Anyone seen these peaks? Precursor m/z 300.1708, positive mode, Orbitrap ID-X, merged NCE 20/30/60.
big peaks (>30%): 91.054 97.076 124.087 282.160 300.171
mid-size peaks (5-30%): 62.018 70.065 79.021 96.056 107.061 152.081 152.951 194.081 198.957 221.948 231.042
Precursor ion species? [M+H]+. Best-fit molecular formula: C17H21N3O2. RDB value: 9. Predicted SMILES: CC(O)(CCc1ccccc1)C(=O)N1CCCc2[nH]ncc21.
